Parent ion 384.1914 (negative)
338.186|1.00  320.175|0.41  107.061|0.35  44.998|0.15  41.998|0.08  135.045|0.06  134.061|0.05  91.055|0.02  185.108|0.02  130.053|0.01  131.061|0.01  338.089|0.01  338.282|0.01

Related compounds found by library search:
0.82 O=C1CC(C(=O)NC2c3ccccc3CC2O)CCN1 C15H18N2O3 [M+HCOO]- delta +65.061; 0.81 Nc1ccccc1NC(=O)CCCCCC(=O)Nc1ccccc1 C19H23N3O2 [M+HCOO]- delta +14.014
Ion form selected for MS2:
[M+HCOO]-
Candidate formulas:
C12H29N5O4S (-2.4 ppm), C10H23F2N9O2 (-3.2 ppm), C12H26FN5O5 (+4.1 ppm), C20H25N3O2 (-4.4 ppm); 15 CHNOPSFCl formulas within 5 ppm
From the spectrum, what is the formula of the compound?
C20H25N3O2
To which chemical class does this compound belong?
Anilides
Q: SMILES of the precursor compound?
Cc1ccc(C(=O)NCCCCCC(=O)Nc2ccccc2N)cc1
Instrument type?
Orbitrap ID-X
CE:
merged NCE 15/20/60
